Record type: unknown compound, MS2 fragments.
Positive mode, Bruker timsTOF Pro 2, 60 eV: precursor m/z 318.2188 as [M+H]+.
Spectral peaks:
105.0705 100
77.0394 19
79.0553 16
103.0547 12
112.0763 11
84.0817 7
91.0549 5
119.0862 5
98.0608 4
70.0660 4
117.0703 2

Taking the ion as [M+H]+, the neutral mass is 318.2188 - 1.0073 = 317.2115 Da.
The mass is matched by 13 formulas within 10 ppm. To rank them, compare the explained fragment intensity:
C18H27N3O2 +3.8 ppm, 75%
C11H24FN9O +8.6 ppm, 68%
C23H27N -8.9 ppm, 67%
C11H27N9S +1.6 ppm, 59%
C13H25F2N7 -7.7 ppm, 59%
Result: C18H27N3O2 explains the most MS/MS signal at +3.8 ppm, RDBE 7.
Can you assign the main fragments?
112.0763 C6H10NO+, loss of C12H18N2O
105.0705 C8H9+, loss of C10H19N3O2
103.0547 C8H7+, loss of C10H21N3O2
91.0549 C7H7+, loss of C11H21N3O2; benzyl/tropylium
84.0817 C5H10N+, loss of C13H18N2O2; tetrahydropyridinium (piperidine type)
79.0553 C6H7+, loss of C12H21N3O2
77.0394 C6H5+, loss of C12H23N3O2; phenyl
We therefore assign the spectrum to CC(C)Cc1ccccc1CNC(=O)NC1CCC(=O)N(C)C1, a compound of formula C18H27N3O2.
